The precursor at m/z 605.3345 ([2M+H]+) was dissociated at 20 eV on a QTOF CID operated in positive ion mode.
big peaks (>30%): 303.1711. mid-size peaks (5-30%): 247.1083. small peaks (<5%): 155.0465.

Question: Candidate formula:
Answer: C17H22N2O3
Question: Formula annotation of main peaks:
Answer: 303.1711 C17H23N2O3+, 247.1083 C13H15N2O3+, 155.0465 C6H7N2O3+
Question: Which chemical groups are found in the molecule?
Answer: ester, urea, benzene ring
Question: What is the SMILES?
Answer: CC1=C(C(=O)OC(C)(C)C)C(c2ccc(C)cc2)NC(=O)N1
